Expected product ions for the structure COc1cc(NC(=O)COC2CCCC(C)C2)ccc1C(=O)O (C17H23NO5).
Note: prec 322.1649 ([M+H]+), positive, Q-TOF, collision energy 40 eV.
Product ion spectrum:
- major, >30%: 150.055 [C8H8NO2+],162.056 [C9H8NO2+],208.061 [C10H10NO4+]
- moderate, 5-30%: 97.102 [C7H13+],151.040 [C8H7O3+],304.155 [C17H22NO4+]
- minor, <5%: 135.032 [C7H5NO2+],246.149 [C15H20NO2+]
CCS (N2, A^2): 185.7
